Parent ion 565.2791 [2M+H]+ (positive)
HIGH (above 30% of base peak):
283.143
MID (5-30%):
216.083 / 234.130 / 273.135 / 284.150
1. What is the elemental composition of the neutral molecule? C17H18N2O2
2. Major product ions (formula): 283.143 C17H19N2O2+
3. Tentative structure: Cc1cc(=O)[nH]cc1C(=O)N1CCCC1c1ccccc1
4. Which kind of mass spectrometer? Bruker timsTOF Pro 2
5. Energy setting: 40 eV
6. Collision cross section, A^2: 228.3
